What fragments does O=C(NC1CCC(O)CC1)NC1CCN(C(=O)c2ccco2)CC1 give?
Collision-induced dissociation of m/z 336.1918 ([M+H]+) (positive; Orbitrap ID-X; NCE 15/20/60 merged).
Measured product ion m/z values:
strong (>30%): 95.0124 [C5H3O2+] 178.0861 [C10H12NO2+] 195.1126 [C10H15N2O2+]
medium (5-30%): 81.0695 [C6H9+] 116.1067 [C6H14NO+] 124.0390 [C6H6NO2+] 221.0921 [C11H13N2O3+]
weak (<5%): 67.0539 [C5H7+] 336.1913 [C17H26N3O4+]
